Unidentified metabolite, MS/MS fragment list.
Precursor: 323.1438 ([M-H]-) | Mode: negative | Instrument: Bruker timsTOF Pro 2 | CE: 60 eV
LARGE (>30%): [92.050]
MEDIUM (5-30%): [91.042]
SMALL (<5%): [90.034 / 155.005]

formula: C16H24N2O3S
smiles: CC1CCCC(C(=O)NCCS(=O)(=O)Nc2ccccc2)C1
name: 3-methyl-N-[2-(phenylsulfamoyl)ethyl]cyclohexane-1-carboxamide
